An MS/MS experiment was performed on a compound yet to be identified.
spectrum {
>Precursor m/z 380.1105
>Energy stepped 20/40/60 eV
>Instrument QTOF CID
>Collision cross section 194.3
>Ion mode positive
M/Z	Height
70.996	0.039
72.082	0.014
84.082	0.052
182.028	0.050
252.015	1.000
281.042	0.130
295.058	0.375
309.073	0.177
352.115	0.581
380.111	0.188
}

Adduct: [M+H]+
Formula: C17H21N3O3S2
Smiles: CC1C(=O)NCCCN1Cc1csc(-c2ccc(S(C)(=O)=O)cc2)n1
